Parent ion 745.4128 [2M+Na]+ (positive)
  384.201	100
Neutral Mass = 361.2114
Formula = C18H27N5O3
Precursor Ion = C36H54N10NaO6+
Fragments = 384.201 C18H27N5NaO3+
Rdbe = 8
Instrument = Bruker timsTOF Pro 2
Collision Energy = 40 eV
Ccs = 274.1
